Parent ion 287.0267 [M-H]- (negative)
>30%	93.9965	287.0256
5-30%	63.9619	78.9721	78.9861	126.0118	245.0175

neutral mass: 288.0335
formula: C11H13ClN2O3S
fragments: 245.0175 C9H10ClN2O2S-, 126.0118 C6H5ClN-, 93.9965 CH4NO2S-, 78.9861 CH3O2S-, 63.9619 O2S-
smiles: CS(=O)(=O)NC1CC(=O)N(c2ccccc2Cl)C1
name: N-[1-(2-chlorophenyl)-5-oxopyrrolidin-3-yl]methanesulfonamide
instrument: Bruker timsTOF Pro 2
collision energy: stepped 20/40/60 eV
ccs: 171.9
